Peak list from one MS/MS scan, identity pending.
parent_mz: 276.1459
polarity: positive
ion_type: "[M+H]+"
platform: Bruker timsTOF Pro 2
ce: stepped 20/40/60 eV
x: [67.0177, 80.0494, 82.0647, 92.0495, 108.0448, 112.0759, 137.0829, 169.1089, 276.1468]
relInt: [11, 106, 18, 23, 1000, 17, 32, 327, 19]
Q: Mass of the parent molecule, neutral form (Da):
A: 275.1382
Q: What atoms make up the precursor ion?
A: C13H18N5O2+
Q: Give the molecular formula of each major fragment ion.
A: 169.1089 C7H13N4O+, 137.0829 C6H9N4+, 108.0448 C6H6NO+, 80.0494 C5H6N+
Q: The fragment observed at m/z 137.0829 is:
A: C6H9N4+
Q: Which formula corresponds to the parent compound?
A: C13H17N5O2
Q: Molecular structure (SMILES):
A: C1(OC)CN(C(=O)c2cc[nH]c2C)CC1c1c[nH]nn1
